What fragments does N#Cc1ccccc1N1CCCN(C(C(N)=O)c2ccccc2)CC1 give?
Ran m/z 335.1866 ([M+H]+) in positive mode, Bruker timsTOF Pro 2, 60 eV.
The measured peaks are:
> 30 %	79.0549 [C6H7+] 91.0548 [C7H7+] 106.0657 [C7H8N+] 159.0923 [C10H11N2+]
5–30 %	77.0392 [C6H5+] 129.0452 [C8H5N2+] 131.0615 [C8H7N2+] 145.0764 [C9H9N2+]
CCS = 175.3
